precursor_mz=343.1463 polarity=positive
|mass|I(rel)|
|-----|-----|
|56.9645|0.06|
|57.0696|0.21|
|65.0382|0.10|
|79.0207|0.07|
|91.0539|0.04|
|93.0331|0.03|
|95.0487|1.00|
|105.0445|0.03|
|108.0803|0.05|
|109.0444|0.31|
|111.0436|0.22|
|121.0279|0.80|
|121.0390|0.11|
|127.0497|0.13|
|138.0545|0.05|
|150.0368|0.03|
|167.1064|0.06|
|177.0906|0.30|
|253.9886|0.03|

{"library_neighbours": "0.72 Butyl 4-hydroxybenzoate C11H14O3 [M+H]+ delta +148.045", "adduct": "[M+H]+", "formula": "C19H22N2O2S", "name": "3-butoxy-N-[(4-methylphenyl)carbamothioyl]benzamide", "smiles": "CCCCOc1cccc(C(=O)NC(=S)Nc2ccc(C)cc2)c1", "instrument": "Orbitrap ID-X", "collision_energy": "NCE 60%"}
